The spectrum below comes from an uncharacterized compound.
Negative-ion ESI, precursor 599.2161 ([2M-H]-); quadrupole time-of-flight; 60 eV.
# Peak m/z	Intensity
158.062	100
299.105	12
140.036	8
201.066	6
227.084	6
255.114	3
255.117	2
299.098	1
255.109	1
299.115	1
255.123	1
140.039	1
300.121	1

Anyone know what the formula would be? C16H16N2O4. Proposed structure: O=C(NC1CC(C(=O)O)C1)c1[nH]c(=O)c2ccccc2c1C.
